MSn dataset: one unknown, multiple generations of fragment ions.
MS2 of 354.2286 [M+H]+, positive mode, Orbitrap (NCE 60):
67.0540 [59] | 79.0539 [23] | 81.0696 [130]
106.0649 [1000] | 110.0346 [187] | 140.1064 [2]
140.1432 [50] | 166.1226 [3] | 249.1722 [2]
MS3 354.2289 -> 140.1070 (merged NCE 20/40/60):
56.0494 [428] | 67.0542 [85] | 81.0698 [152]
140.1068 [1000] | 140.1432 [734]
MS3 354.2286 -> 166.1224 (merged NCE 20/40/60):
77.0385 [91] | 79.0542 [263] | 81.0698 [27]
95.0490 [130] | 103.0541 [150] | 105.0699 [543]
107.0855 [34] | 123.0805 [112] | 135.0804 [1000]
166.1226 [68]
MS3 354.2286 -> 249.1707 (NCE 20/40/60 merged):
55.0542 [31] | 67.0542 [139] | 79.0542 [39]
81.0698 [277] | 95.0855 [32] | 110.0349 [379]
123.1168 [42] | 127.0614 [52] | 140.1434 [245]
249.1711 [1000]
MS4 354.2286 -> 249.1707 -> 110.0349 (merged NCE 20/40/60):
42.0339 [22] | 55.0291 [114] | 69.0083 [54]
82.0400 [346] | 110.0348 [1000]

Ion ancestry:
C20H28N5O+ -(C12H14N4)-> C8H14NO+
C20H28N5O+ -(C10H12N4)-> C10H16NO+
C20H28N5O+ -(C7H7N)-> C13H21N4O+ -(C9H17N)-> C4H4N3O+
Question: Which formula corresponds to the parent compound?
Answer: C20H27N5O
Question: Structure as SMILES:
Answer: CC1CCN(C(=O)Nc2ccn(CCc3ccncc3)n2)CC12CCC2
